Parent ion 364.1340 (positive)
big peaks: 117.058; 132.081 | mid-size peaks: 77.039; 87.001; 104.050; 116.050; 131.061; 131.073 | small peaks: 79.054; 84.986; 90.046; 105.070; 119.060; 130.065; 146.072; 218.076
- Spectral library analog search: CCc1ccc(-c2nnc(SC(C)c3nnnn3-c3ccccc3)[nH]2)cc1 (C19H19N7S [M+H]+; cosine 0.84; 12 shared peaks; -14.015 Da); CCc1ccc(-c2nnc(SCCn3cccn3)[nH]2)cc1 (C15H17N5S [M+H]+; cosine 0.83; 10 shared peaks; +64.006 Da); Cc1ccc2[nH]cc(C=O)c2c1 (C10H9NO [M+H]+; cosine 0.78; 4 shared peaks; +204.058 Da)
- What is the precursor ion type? [M+H]+
- Formulas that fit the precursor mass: C18H17N7S (+0.3 ppm), C14H25N3O4S2 (-5.3 ppm), C20H17F4NO (+5.8 ppm), C23H16F3N (+8.9 ppm); 92 CHNOPSFCl formulas within 10 ppm
- What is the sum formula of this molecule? C18H17N7S
- Which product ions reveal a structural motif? 77.039 = phenyl
- Present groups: thioether; benzene ring
- Give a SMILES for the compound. CCc1ccc(-c2nc(SCc3nnnn3-c3ccccc3)n[nH]2)cc1
- Proper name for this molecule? 5-({[5-(4-ethylphenyl)-1H-1,2,4-triazol-3-yl]sulfanyl}methyl)-1-phenyl-1H-1,2,3,4-tetrazole
- MS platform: Bruker timsTOF Pro 2
- Collision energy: 60 eV
- Collision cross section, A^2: 191.0
